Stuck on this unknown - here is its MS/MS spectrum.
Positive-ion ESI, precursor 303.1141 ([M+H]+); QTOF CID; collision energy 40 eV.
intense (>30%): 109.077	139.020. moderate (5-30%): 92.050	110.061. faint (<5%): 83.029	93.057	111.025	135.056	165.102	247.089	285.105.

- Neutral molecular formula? C16H15FN2O3
- Tentative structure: CCC(=O)Nc1cccc(NC(=O)c2ccc(O)cc2F)c1
